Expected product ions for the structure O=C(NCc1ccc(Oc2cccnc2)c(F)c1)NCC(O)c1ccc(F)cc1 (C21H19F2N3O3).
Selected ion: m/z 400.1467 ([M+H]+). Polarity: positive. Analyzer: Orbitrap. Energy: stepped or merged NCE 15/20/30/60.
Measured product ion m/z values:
138.0711:999[C8H9FN+] 245.0721:808[C13H10FN2O2+] 118.0651:358[C8H8N+] 202.0663:315[C12H9FNO+] 382.1360:206[C21H18F2N3O2+] 78.0338:186[C5H4N+] 91.0542:128[C7H7+] 174.0715:97[C11H9FN+]
